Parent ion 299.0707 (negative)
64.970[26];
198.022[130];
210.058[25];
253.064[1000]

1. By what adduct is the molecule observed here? [M+HCOO]-
2. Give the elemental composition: C11H14N2O3S
3. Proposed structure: Cc1ccc(S(=O)(=O)NC2CC2)cc1C(N)=O
4. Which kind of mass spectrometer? Orbitrap ID-X
5. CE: NCE 20%
